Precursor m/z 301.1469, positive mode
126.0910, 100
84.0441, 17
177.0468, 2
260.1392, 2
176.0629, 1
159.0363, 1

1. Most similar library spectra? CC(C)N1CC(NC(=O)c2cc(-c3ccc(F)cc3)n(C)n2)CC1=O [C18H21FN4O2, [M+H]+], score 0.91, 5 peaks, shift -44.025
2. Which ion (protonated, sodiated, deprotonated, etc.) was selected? [M+H]+
3. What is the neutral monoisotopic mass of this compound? 300.1398
4. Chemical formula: C13H18F2N4O2
5. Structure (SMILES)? CC(C)N1CC(NC(=O)c2cc(C(F)F)n(C)n2)CC1=O
6. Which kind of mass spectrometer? Orbitrap ID-X
7. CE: NCE 30%
